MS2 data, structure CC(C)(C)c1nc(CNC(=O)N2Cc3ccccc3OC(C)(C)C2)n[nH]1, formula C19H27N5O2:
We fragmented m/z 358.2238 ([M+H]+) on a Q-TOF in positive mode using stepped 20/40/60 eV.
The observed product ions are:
# Dominant (> 30 %)
107.049 [C7H7O+]	138.103 [C7H12N3+]	178.123 [C11H16NO+]	181.109 [C8H13N4O+]	358.224 [C19H28N5O2+]
# Intermediate (5–30 %)
72.081 [C4H10N+]	77.039 [C6H5+]	79.054 [C6H7+]	84.081 [C5H10N+]	155.130 [C7H15N4+]
# Minor (≤ 5 %)
252.183 [C12H22N5O+]
CCS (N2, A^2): 188.3
